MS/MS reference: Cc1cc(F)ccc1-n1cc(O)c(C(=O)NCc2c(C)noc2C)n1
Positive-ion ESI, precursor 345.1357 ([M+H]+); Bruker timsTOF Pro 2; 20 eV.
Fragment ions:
BIG PEAKS (over 30%): 110.0605,219.0570. MID-SIZE PEAKS (5 to 30%): 68.0496,236.0834,248.0833,345.1369. SMALL PEAKS (up to 5%): 98.0606.
Collision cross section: 189.4
